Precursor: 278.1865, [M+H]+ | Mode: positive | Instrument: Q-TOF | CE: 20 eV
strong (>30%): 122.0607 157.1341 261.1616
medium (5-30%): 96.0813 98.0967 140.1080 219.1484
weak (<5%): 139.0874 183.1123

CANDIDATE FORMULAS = C15H23N3O2 (+0.7 ppm), C8H23N9S (-1.8 ppm), C12H24FN3O3 (-3.4 ppm), C10H24ClN7 (+3.8 ppm); 8 CHNOPSFCl formulas within 10 ppm
FORMULA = C15H23N3O2
SMILES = Cc1cc(C)c(C(=O)NC2(CC(N)=O)CCCCC2)[nH]1
